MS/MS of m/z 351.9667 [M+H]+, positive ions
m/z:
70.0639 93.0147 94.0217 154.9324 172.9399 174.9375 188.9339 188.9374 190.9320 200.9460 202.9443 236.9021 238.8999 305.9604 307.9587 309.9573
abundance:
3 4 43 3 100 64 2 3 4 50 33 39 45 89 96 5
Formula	C11H11BrFNO4S
Precursor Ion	C11H12BrFNO4S+
Fragments	305.9604 C10H10BrFNO2S+; 172.9399 C6H3BrF+; 94.0217 C6H3F+
Groups	carboxylic acid; sulfonamide; benzene ring; pyrrolidine; aryl fluoride; aryl bromide
Smiles	O=C(O)C1CCCN1S(=O)(=O)c1cccc(Br)c1F
Instrument	Bruker timsTOF Pro 2
Collision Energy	stepped 20/40/60 eV
Ccs	158.2
